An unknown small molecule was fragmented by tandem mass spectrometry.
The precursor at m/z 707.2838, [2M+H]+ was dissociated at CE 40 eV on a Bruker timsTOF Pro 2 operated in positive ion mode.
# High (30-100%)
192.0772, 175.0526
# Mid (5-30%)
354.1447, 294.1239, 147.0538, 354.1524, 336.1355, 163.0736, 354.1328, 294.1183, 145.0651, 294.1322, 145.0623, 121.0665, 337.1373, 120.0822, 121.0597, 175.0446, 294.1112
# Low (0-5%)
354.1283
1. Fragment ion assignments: 354.1447 C19H20N3O4+; 294.1239 C17H16N3O2+; 192.0772 C9H10N3O2+
2. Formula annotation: C19H19N3O4
3. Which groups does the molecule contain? carboxylic acid, amide, benzene ring, imidazole
4. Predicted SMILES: Cc1ccccc1C(CC(=O)O)NC(=O)Cn1c(=O)[nH]c2ccccc21
5. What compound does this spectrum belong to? 3-(2-methylphenyl)-3-[2-(2-oxo-2,3-dihydro-1H-1,3-benzodiazol-1-yl)acetamido]propanoic acid
